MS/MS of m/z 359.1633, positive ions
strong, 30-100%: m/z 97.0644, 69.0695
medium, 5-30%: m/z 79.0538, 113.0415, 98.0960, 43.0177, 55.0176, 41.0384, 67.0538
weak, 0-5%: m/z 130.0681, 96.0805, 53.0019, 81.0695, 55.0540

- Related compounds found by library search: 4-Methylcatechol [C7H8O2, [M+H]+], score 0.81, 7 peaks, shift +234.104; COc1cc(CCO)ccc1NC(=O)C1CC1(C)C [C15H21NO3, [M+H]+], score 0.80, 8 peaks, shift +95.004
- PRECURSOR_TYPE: [M+H]+
- Determine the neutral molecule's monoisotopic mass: 358.1562
- Formula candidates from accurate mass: C16H26N2O5S (-0.6 ppm), C14H28FO7P (+1.0 ppm), C15H24FN4O3P (-2.7 ppm), C17H28ClN2O2P (-4.7 ppm); 36 CHNOPSFCl formulas within 5 ppm
- Molecular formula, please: C16H26N2O5S
- Fragmentation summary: 113.0415 C6H9S+; 98.0960 C6H12N+; 97.0644 C6H9O+; 79.0538 C6H7+; 69.0695 C5H9+
- Based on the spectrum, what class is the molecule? Organic acids and derivatives > Carboxylic acids and derivatives > Amino acids, peptides, and analogues
- Structure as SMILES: CC1(C)CC1C(=O)NC(=CCCCCSCC(N)C(=O)O)C(=O)O
- What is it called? Cilastatin
- Instrument: Orbitrap ID-X
- Which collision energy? NCE 60%
